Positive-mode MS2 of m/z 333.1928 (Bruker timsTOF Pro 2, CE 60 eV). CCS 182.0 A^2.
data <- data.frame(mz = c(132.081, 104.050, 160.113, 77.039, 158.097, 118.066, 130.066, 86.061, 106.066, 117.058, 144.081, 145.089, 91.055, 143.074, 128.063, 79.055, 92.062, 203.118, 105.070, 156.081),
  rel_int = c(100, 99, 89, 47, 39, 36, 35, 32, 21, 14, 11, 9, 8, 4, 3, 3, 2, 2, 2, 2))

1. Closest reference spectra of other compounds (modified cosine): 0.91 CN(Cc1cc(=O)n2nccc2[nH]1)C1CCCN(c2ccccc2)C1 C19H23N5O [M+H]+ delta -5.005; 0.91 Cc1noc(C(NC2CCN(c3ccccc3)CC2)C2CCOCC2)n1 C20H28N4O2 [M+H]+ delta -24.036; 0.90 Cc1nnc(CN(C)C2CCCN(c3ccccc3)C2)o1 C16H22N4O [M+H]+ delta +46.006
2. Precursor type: [M+H]+
3. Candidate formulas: C17H24N4O3 (+2.1 ppm), C13H28F3N2O2P (+4.4 ppm), C16H28O7 (+6.1 ppm); 24 CHNOPSFCl formulas within 10 ppm
4. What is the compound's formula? C17H24N4O3
5. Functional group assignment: amide, aniline nitrogen, urea, benzene ring, piperidine, morpholine
6. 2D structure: C1(C(N)=O)CN(C(=O)NC2CCCN(c3ccccc3)C2)CCO1
